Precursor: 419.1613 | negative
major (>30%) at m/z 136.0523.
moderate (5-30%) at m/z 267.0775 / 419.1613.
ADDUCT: [M-H]-
FORMULA: C24H24N2O5
SMILES: COc1ccc(CC(=O)Nc2ccc3c(c2)CN(C(=O)c2ccco2)CC3)cc1OC
INSTRUMENT: Orbitrap ID-X
COLLISION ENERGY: NCE 30%
